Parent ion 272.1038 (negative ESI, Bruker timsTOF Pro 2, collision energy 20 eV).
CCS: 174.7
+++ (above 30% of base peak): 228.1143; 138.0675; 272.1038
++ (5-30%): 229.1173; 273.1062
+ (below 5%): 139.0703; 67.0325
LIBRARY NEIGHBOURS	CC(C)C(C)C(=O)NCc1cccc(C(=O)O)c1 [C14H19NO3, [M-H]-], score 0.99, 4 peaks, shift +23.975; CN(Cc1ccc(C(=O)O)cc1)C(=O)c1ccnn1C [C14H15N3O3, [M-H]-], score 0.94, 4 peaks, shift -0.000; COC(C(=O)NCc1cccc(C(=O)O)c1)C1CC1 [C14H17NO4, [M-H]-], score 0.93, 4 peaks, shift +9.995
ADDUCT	[M-H]-
CANDIDATE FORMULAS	C14H15N3O3 (-1.0 ppm), C11H19ClF3NO (+1.3 ppm), C7H20FN5OS2 (+6.4 ppm), C12H20NO4P (-7.0 ppm); 22 CHNOPSFCl formulas within 10 ppm
FORMULA	C14H15N3O3
PRECURSOR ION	C14H14N3O3-
SMILES	CC(C(=O)NCc1ccc(C(=O)O)cc1)n1cccn1
NAME	4-{[2-(1H-pyrazol-1-yl)propanamido]methyl}benzoic acid
